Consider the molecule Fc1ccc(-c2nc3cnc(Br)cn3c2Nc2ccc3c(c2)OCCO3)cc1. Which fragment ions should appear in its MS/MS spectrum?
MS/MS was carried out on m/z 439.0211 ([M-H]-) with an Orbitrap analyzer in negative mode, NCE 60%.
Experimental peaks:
78.918 999 Br-
275.073 89
303.068 266
331.063 45 C18H8FN4O2-
382.994 38
410.989 21 C18H9BrFN4O2-
